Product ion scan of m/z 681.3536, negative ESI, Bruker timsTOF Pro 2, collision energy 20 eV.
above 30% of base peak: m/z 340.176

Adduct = [2M-H]-
Formula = C16H22F3N5
